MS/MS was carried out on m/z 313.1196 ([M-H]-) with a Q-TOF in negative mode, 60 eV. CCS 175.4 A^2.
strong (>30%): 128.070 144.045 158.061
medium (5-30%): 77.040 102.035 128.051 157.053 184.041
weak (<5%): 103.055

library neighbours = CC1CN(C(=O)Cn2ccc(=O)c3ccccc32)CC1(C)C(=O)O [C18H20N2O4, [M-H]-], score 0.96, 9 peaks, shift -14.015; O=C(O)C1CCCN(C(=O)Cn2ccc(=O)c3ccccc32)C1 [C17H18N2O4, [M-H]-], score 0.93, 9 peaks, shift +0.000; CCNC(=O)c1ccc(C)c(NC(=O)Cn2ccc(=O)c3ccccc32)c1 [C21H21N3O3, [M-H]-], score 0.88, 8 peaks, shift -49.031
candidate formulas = C17H18N2O4 (+0.7 ppm), C14H19FN2O5 (-2.9 ppm), C9H19FN4O7 (+9.9 ppm); 50 CHNOPSFCl formulas within 10 ppm
formula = C17H18N2O4
smiles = CC1(C(=O)O)CCN(C(=O)Cn2ccc(=O)c3ccccc32)C1
name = 3-methyl-1-[2-(4-oxo-1,4-dihydroquinolin-1-yl)acetyl]pyrrolidine-3-carboxylic acid
